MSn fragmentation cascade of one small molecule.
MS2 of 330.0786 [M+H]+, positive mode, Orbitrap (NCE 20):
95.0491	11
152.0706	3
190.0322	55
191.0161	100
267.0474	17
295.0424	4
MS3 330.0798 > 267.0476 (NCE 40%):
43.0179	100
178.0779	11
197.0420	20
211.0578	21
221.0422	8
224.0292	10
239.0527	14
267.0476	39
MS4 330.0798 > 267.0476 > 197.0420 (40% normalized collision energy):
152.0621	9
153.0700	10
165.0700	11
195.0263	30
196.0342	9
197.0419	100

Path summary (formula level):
C17H16NO4S+ -(CH5NO2)-> C16H11O2S+
Formula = C17H15NO4S
Smiles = Cc1ccc(CC(=O)NCc2c(C(=O)O)sc3ccccc23)o1
